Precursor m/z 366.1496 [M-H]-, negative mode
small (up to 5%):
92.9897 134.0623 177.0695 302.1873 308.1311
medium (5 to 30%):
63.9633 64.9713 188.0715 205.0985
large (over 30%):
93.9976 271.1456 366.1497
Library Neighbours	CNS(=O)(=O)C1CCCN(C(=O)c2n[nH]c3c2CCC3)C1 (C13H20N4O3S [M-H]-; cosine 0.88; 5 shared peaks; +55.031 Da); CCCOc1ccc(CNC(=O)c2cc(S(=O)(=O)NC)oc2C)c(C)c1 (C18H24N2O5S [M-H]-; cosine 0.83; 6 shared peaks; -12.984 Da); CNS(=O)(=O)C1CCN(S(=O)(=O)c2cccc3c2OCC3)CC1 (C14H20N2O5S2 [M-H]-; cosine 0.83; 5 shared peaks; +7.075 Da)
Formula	C17H25N3O4S
Fragments	271.1456 C16H19N2O2-, 205.0985 C11H13N2O2-, 188.0715 C11H10NO2-, 177.0695 C6H13N2O2S-, 93.9976 CH4NO2S-, 92.9897 CH3NO2S-, 64.9713 HO2S-, 63.9633 O2S-
Name	3-methyl-N-(1-{2-[(methylsulfamoyl)methyl]pyrrolidin-1-yl}-1-oxopropan-2-yl)benzamide
Smiles	CNS(=O)(=O)CC1CCCN1C(=O)C(C)NC(=O)c1cccc(C)c1
Instrument	Bruker timsTOF Pro 2
Collision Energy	20/40/60 eV combined
Ccs	182.1
